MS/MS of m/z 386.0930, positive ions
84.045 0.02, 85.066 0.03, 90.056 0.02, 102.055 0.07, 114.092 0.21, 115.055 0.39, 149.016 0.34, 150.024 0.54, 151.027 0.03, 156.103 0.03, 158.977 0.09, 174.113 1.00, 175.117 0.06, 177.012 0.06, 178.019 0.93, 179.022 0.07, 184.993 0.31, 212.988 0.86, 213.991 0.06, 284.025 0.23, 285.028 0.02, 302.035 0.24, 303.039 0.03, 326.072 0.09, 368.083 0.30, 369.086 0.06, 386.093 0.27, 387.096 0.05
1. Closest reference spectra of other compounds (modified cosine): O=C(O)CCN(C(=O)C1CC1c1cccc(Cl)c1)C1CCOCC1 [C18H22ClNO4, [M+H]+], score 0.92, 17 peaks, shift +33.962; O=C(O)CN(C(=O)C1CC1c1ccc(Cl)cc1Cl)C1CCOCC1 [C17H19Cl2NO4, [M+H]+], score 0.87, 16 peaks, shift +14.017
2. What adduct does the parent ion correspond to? [M+H]+
3. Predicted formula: C18H21Cl2NO4
4. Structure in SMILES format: O=C(O)CCN(C(=O)C1CC1c1cc(Cl)cc(Cl)c1)C1CCOCC1
5. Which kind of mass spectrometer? Bruker timsTOF Pro 2
6. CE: 20/40/60 eV combined
7. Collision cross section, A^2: 189.4
